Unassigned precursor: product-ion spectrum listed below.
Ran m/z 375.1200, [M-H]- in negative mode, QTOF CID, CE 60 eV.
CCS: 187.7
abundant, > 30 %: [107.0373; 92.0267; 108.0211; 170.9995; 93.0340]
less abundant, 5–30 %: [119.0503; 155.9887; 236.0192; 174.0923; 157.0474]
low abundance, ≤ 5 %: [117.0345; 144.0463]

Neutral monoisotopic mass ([M-H]-): 375.1200 + 1.0073 = 376.1273 Da
Of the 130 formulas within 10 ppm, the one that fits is C16H22F2N2O4S (+1.2 ppm, RDBE 6).
How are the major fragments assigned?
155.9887 C6H4O3S-, loss of C10H17F2N2O
119.0503 C8H7O-, loss of C8H14F2N2O3S
107.0373 C6H5NO-, loss of C10H16F2NO3S
93.0340 C6H5O-, loss of C10H16F2N2O3S
92.0267 C6H4O-, loss of C10H17F2N2O3S
Fragment-to-structure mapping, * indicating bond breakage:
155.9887 *Oc1ccc(S(*)(=O)=O)cc1
93.0340 *Oc1ccc(*)cc1
92.0267 *Oc1ccc(*)cc1
This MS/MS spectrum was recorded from CCNC(=O)C1(NS(=O)(=O)c2ccc(OCC(F)F)cc2)CCCC1, which has the formula C16H22F2N2O4S.
